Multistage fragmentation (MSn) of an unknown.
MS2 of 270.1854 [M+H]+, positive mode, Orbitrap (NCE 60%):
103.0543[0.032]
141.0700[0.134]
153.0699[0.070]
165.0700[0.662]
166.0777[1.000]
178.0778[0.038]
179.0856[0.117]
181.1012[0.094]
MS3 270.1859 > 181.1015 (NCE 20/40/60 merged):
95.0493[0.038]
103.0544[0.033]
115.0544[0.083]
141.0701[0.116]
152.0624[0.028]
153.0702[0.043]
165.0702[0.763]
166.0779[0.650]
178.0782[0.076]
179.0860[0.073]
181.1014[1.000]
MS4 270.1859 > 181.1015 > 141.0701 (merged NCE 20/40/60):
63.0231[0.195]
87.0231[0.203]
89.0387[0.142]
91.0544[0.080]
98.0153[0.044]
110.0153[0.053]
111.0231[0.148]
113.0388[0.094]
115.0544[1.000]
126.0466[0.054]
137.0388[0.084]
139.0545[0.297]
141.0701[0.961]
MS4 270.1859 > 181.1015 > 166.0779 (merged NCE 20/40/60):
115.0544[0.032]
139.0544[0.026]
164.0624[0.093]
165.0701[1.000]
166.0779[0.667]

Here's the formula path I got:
C18H24NO+ -(C4H11NO)-> C14H13+ -(C3H4)-> C11H9+
C18H24NO+ -(C4H11NO)-> C14H13+ -(CH3)-> C13H10+
What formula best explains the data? C18H23NO
Structural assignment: Cc1ccccc1C(OCCN(C)C)c1ccccc1
Library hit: Lopac-O-3752
